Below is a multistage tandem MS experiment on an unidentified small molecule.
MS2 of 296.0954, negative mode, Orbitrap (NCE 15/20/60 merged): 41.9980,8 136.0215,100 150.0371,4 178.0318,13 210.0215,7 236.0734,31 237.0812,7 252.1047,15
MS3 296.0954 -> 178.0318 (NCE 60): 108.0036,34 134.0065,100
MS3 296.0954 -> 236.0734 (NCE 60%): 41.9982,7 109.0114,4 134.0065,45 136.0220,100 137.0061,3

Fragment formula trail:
C14H18NO4S- -(C5H10O3)-> C9H8NOS-
C14H18NO4S- -(C2H4O2)-> C12H14NO2S-
{"adduct": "[M-H]-", "formula": "C14H19NO4S", "smiles": "CSc1ccc(C(NC(=O)OC(C)(C)C)C(=O)O)cc1"}
